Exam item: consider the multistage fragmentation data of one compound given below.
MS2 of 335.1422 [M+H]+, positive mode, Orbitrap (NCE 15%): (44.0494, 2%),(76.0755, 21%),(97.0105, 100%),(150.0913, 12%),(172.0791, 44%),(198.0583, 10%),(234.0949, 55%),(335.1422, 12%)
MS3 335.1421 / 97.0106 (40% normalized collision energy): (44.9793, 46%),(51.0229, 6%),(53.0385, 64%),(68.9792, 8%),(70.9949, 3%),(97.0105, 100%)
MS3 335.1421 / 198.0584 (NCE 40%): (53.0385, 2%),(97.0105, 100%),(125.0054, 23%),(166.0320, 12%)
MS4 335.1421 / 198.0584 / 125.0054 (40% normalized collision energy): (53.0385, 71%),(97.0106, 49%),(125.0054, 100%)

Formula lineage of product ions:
C17H23N2O3S+, minus C12H18N2O3 gives C5H5S+
C17H23N2O3S+, minus C8H11NO gives C9H12NO2S+, minus C3H7NO gives C6H5OS+
1. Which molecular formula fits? C17H22N2O3S
2. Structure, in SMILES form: O(C)CCN(Cc1ccsc1)C(=O)Nc1ccccc1OCC
